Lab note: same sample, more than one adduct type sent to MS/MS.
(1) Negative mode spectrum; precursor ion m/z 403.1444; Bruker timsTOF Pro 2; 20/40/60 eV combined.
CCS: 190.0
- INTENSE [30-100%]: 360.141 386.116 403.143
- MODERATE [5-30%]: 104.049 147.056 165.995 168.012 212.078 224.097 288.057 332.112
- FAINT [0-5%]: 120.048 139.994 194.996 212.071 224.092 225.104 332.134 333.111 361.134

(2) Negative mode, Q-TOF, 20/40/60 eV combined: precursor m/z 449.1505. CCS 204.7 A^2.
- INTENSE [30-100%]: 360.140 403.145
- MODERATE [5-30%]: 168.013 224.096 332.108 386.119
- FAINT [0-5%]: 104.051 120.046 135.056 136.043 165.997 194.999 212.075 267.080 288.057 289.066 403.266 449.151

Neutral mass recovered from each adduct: 404.1517 from 403.1444 as [M-H]-; 404.1523 from 449.1505 as [M+HCOO]-.
1. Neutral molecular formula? C19H24N4O4S
2. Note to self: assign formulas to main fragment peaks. from the [M+HCOO]- precursor, 403.145 C19H23N4O4S-; 386.119 C19H20N3O4S-; 360.140 C18H22N3O3S-; 332.108 C16H18N3O3S-; 168.013 C7H6NO2S-
3. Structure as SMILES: CCN(CC)S(=O)(=O)c1ccc(CNC(=O)c2cccc(NC(N)=O)c2)cc1
